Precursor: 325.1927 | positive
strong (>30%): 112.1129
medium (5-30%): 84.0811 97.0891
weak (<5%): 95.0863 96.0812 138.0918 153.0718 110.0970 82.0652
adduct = [M+H]+
formula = C17H25FN2O3
precursor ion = C17H26FN2O3+
rdbe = 6
name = N-[2-(4-fluoro-3-methoxyphenyl)ethyl]-2-(2-hydroxypropan-2-yl)pyrrolidine-1-carboxamide
smiles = COc1cc(CCNC(=O)N2CCCC2C(C)(C)O)ccc1F
instrument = Bruker timsTOF Pro 2
collision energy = 40 eV
ccs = 170.1
